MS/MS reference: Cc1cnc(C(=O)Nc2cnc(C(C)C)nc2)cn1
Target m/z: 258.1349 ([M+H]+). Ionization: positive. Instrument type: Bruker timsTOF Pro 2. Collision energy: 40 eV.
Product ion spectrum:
93.0452 3 C5H5N2+
95.0611 23 C5H7N2+
136.0873 3 C7H10N3+
148.0513 20 C7H6N3O+
149.0590 34 C7H7N3O+
162.0666 5 C8H8N3O+
164.0824 100 C8H10N3O+
189.0781 3
242.1042 5 C12H12N5O+
Ion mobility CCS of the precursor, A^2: 163.2
